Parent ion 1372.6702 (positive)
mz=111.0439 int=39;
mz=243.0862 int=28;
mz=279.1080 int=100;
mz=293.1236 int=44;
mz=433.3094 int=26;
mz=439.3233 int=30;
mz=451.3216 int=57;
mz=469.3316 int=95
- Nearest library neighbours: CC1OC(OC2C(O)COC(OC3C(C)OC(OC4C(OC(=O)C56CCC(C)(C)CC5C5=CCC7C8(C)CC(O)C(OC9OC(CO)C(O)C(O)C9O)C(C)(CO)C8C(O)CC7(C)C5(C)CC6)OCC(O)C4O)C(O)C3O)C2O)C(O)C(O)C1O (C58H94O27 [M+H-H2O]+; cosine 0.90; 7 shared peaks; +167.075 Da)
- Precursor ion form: [M+NH4]+
- Formula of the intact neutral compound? C63H102O31
- Can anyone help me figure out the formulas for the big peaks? 293.1236 C12H21O8+, 279.1080 C11H19O8+, 243.0862 C11H15O6+, 111.0439 C6H7O2+
- Proposed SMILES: CC1OC(OC2C(O)COC(OC3C(C)OC(OC4C(OC(=O)C56CCC(C)(C)CC5C5=CCC7C8(C)CC(O)C(OC9OC(CO)C(O)C(O)C9O)C(C)(CO)C8C(O)CC7(C)C5(C)CC6)OCC(O)C4O)C(O)C3OC3OCC(O)(CO)C3O)C2O)C(O)C(O)C1O
- Proper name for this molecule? Mi-saponin B
- From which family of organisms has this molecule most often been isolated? Sapotaceae
- MS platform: Orbitrap ID-X
- Which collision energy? NCE 20%
